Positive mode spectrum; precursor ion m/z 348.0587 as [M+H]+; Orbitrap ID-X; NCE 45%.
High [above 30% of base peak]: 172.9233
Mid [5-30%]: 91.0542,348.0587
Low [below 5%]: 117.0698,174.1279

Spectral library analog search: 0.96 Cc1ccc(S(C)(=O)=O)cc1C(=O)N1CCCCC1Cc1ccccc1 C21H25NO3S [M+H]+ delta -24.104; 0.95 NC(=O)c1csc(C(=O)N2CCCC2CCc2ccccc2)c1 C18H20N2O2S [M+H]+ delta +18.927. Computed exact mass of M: 347.0521. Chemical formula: C17H18BrNO2. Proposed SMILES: c1ccccc1CC1CCN(C(=O)c2ccc(Br)o2)CC1. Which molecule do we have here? 4-benzyl-1-(5-bromo-2-furoyl)piperidine.
